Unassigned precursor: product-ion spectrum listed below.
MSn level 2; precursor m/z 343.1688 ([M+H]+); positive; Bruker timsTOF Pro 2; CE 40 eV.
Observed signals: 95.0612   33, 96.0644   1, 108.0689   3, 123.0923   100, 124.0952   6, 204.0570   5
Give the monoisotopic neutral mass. 342.1604
Formula, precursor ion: C17H20FN6O+
Main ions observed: 204.0570 C10H7FN3O+
What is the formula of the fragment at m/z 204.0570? C10H7FN3O+
What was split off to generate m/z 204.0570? C7H13N3
What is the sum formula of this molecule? C17H19FN6O
Degrees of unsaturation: 11
Does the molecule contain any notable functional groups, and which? amide; benzene ring; imidazole; aryl fluoride
Proposed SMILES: CCn1ccnc1C(C)NC(=O)c1nc(C)n(-c2ccc(F)cc2)n1
What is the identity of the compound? N-[1-(1-ethyl-1H-imidazol-2-yl)ethyl]-1-(4-fluorophenyl)-5-methyl-1H-1,2,4-triazole-3-carboxamide
